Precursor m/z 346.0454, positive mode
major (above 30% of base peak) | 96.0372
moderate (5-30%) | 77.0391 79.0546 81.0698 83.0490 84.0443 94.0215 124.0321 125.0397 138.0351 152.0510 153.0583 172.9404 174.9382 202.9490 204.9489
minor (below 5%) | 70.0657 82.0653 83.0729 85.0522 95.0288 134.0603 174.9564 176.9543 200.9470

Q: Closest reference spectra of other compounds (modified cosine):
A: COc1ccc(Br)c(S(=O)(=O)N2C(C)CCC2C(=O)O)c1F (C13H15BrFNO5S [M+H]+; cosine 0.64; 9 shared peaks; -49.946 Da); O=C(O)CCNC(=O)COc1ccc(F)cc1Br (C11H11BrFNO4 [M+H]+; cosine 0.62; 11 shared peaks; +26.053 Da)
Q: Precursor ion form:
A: [M+H]+
Q: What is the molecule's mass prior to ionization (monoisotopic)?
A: 345.0376
Q: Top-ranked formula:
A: C14H17BrFNO3
Q: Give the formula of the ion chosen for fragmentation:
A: C14H18BrFNO3+
Q: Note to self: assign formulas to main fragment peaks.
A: 172.9404 C6H3BrF+; 152.0510 C8H7FNO+; 125.0397 C7H6FO+; 124.0321 C7H5FO+; 96.0372 C6H5F+; 83.0490 C5H7O+; 81.0698 C6H9+; 79.0546 C6H7+
Q: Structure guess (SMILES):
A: c1cc(OCC(=O)NCC2CCCOC2)c(Br)cc1F
Q: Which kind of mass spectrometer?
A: Bruker timsTOF Pro 2
Q: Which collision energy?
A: 60 eV
Q: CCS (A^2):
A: 167.4
